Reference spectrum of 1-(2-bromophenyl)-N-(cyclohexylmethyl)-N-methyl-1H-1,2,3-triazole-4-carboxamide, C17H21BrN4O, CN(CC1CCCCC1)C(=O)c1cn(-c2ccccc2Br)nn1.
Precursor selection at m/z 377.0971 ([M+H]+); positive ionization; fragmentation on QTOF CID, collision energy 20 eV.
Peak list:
{"mzs": [377.0983, 349.0925, 270.1733, 252.9982, 223.9715, 221.9556, 209.9919, 183.9760, 168.1390, 166.1237, 145.0532, 128.1443, 126.1287, 97.1024], "intensities": [21, 100, 13, 13, 88, 78, 65, 15, 16, 45, 11, 18, 16, 20], "label": ["C17H22BrN4O+", "", "", "", "", "", "", "", "", "", "C7H5N4+", "C8H18N+", "C8H16N+", "C7H13+"]}
